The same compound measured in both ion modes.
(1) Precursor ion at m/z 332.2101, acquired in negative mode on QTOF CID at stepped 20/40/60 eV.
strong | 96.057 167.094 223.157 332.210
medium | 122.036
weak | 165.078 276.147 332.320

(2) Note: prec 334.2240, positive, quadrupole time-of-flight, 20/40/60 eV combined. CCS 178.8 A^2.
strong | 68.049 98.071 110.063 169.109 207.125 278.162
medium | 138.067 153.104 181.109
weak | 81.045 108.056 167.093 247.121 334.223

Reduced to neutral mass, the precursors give 333.2174 from 332.2101 as [M-H]-, 333.2167 from 334.2240 as [M+H]+.
FORMULA	C17H27N5O2
FRAGMENTS	from the [M+H]+ precursor, 278.162 C13H20N5O2+; 207.125 C10H15N4O+; 169.109 C7H13N4O+; 98.071 C4H8N3+; 68.049 C4H6N+
SMILES	Cc1cc(NC(=O)CN(C)Cc2c(C)noc2C)n(C(C)(C)C)n1
